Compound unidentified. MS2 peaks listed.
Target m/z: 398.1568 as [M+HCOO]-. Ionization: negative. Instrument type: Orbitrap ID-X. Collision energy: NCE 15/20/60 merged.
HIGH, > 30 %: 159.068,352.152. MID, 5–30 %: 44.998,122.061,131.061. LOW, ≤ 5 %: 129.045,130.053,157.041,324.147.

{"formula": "C17H19N7O2", "smiles": "O=C(Cc1ccc(-n2cnnn2)cc1)Nc1cnn(CC2CCCO2)c1"}
